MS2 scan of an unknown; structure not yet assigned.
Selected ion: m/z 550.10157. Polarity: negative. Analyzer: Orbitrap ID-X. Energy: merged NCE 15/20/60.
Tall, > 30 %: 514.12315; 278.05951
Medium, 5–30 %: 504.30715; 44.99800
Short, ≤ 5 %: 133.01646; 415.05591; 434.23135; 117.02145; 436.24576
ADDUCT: [M+Cl]-
FORMULA: C25H23F2N3O5S
GROUPS: nitrile; sulfonamide; urea; benzene ring
SMILES: CC(C)(C)NC(=O)NS(=O)(=O)c1cc(C#N)ccc1Oc1cccc(-c2ccc(OC(F)F)cc2)c1
